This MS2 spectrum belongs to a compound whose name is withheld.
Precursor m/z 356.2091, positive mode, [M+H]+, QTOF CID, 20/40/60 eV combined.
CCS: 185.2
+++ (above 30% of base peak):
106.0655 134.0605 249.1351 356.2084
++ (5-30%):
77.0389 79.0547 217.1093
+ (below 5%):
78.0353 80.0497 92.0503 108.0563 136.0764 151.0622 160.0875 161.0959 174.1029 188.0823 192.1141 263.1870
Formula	C19H25N5O2
Groups	amide; methoxy; pyrrolidine
Smiles	C(=O)(c1cccn1C1CC1)N1CC(c2nc(COC)n[nH]2)C(C2CC2)C1
